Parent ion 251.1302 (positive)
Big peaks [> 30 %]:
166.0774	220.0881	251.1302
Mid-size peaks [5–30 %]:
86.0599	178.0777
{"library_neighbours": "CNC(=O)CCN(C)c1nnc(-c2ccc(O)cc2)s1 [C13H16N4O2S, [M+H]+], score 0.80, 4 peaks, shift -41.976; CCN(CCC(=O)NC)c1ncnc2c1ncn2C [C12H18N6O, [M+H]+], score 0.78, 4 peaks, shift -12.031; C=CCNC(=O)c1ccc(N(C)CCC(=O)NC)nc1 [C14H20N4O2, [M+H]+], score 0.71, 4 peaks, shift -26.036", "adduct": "[M+H]+", "neutral_mass": "250.1230", "formula": "C12H15FN4O", "fragments": "220.0881 C11H11FN3O+; 178.0777 C9H9FN3+; 166.0774 C8H9FN3+; 86.0599 C4H8NO+", "smiles": "N(C)C(=O)CCNc1nc2ccc(F)cc2n1C", "instrument": "Orbitrap ID-X", "collision_energy": "NCE 20%"}
